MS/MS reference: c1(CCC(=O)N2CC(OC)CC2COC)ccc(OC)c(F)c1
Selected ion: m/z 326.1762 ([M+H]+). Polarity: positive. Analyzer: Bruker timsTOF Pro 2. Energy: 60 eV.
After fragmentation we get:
strong (>30%): 139.0559
medium (5-30%): 77.0391 80.0499 82.0655 96.0374 105.0341 109.0453 114.0920
weak (<5%): 91.0545 124.0323
Collision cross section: 167.4
